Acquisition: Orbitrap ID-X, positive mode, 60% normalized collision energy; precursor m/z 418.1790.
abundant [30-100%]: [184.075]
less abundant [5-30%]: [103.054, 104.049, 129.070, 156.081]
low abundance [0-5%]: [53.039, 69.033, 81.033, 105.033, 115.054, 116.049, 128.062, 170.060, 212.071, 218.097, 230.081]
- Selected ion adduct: [M+H]+
- Monoisotopic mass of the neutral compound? 417.1722
- Assign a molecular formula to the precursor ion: C21H28N3O4S+
- Which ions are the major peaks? 184.075 C12H10NO+; 156.081 C11H10N+; 53.039 C4H5+
- formula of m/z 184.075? C12H10NO+
- Precursor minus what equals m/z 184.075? C9H18N2O3S
- Which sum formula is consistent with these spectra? C21H27N3O4S
- What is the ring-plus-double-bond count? 10
- Which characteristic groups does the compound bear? amide, sulfonamide, benzene ring, piperidine
- Structural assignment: CCS(=O)(=O)N(C)C1CCN(C(=O)c2nc(-c3ccccc3)oc2C2CC2)CC1
